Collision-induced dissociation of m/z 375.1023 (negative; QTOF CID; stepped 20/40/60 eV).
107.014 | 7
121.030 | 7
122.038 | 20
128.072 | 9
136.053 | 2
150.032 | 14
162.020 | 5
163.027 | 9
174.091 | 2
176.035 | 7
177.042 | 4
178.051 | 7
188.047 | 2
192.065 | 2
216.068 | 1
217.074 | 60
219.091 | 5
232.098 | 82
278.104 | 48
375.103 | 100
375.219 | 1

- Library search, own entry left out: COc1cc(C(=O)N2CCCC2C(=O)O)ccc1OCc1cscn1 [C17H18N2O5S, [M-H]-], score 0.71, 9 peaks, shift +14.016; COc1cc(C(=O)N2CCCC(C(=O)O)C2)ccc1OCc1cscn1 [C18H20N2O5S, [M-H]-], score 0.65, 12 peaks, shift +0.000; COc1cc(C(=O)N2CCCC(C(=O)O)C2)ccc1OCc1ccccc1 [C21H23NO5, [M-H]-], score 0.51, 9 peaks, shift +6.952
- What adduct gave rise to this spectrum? [M-H]-
- What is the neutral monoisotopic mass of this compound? 376.1093
- Proposed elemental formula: C18H20N2O5S
- Determine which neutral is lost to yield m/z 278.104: C4H3NS
- Output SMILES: COc1cc(C(=O)N2CCC(C(=O)O)CC2)ccc1OCc1cscn1
